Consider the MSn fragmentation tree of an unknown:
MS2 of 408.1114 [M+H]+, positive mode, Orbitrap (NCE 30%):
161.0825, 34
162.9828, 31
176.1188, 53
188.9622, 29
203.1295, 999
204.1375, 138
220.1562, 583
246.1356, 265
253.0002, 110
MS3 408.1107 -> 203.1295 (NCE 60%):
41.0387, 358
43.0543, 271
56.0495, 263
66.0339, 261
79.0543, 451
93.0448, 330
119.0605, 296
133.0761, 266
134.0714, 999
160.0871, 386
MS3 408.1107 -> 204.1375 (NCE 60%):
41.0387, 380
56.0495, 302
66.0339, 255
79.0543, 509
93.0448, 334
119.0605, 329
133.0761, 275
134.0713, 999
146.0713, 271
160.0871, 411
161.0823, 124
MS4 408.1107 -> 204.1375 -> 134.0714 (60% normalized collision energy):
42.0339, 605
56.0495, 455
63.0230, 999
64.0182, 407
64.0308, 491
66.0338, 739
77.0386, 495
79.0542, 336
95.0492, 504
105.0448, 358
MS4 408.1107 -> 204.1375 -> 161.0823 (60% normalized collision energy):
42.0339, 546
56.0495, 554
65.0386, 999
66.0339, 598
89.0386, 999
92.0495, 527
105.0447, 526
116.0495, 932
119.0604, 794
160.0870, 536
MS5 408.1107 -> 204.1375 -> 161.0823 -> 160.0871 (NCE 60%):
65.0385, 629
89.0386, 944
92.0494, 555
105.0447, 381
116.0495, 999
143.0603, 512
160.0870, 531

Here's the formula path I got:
C17H20Cl2N7O+ -(C6H5Cl2N3O)-> C11H15N4+
What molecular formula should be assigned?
C17H19Cl2N7O
Any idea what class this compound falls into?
Organoheterocyclic compounds > Pyrazolopyridines
Annotation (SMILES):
c1c(NC(=O)NNc2cc(C(C)C)c3c(C)nn(C)c3n2)cc(Cl)nc1Cl
